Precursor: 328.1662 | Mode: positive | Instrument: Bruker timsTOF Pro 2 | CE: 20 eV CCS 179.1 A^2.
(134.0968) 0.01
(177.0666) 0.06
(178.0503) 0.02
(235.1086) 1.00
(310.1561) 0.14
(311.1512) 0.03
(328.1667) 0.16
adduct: [M+H]+
candidate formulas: C18H21N3O3 (+1.9 ppm), C13H30ClN3S2 (+6.0 ppm), C13H27F2N3S2 (-7.7 ppm); 36 CHNOPSFCl formulas within 10 ppm
formula: C18H21N3O3
fragments: 310.1561 C18H20N3O2+; 235.1086 C12H15N2O3+; 177.0666 C9H9N2O2+
rdbe: 10
smiles: CC(CNc1ccccc1)NC(=O)c1coc2c1C(=O)NCCC2
name: 4-oxo-N-[1-(phenylamino)propan-2-yl]-4H,5H,6H,7H,8H-furo[3,2-c]azepine-3-carboxamide
